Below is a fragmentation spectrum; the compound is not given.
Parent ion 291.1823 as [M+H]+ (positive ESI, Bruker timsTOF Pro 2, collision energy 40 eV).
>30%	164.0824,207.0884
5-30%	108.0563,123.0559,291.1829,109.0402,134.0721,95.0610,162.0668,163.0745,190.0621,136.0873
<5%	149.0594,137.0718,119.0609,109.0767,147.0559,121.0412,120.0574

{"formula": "C15H22N4O2", "smiles": "Cc1nc(-c2cnn(C)c2)oc1C(=O)NC(C)C(C)(C)C", "name": "N-[(2R)-3,3-dimethylbutan-2-yl]-4-methyl-2-(1-methyl-1H-pyrazol-4-yl)-1,3-oxazole-5-carboxamide"}
